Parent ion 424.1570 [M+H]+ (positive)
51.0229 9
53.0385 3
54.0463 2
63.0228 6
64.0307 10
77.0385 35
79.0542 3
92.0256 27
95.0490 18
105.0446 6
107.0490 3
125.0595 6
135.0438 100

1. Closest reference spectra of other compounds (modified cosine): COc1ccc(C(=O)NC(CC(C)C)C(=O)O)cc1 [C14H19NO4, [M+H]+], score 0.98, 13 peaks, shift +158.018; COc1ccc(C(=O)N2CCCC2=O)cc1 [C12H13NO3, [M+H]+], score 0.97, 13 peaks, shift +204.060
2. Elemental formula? C24H25NO4S
3. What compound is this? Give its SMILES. c1cc(OC)c(OC)cc1C(CC(=O)c1ccc(OC)cc1)Sc1ccccc1N
4. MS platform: Orbitrap ID-X, MSn scans merged into one pseudo-MS2
5. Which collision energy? stepped or merged NCE 15/20/40/60
